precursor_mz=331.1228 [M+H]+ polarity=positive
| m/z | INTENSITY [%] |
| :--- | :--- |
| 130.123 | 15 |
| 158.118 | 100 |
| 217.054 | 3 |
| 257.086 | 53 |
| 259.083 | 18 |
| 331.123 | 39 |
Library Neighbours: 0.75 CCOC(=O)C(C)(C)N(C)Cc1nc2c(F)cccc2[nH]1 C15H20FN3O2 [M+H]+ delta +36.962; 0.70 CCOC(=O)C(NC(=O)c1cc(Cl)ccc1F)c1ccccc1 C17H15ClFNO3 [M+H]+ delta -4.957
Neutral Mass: 330.1146
Formula: C15H20ClFN2O3
Rdbe: 6
Smiles: CCOC(=O)C(C)(C)N(C)CC(=O)Nc1ccc(F)cc1Cl
Instrument: Bruker timsTOF Pro 2
Collision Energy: 20 eV
Ccs: 178.7
